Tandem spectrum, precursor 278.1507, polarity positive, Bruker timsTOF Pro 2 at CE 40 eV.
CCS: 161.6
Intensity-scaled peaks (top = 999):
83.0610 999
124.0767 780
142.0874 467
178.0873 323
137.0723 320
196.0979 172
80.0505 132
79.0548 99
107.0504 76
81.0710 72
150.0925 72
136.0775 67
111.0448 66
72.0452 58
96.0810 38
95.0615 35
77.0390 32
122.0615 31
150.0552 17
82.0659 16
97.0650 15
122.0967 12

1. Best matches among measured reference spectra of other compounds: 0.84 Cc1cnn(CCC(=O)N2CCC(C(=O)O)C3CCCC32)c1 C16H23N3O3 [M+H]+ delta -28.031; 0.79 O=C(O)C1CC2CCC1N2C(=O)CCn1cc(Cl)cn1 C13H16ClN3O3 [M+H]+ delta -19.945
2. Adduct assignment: [M+H]+
3. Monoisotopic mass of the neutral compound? 277.1426
4. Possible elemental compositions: C14H19N3O3 (+2.8 ppm), C14H19F4N (-7.0 ppm), C14H22ClF2N (+9.2 ppm); 12 CHNOPSFCl formulas within 10 ppm
5. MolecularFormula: C14H19N3O3
6. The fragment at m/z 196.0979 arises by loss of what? C4H6N2
7. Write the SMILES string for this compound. Cc1cnn(CCC(=O)N2C3CCC2C(C(=O)O)C3)c1
